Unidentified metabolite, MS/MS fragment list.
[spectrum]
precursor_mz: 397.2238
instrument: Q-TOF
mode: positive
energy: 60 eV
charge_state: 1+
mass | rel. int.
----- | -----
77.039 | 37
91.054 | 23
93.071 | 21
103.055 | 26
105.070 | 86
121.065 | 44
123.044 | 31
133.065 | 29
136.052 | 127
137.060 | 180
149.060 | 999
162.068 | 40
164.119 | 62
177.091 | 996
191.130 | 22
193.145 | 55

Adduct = [M+H]+
Neutral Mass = 396.2161
Fragments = 177.091 C11H13O2+, 164.119 C9H14N3+, 149.060 C9H9O2+, 137.060 C8H9O2+, 105.070 C8H9+
Diagnostic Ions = 77.039 = phenyl
Formula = C22H28N4O3
Rdbe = 11
Smiles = CC(C)(C(=O)N1CCCC(c2n[nH]c(C3CC3)n2)C1)c1ccc2c(c1)OCCO2
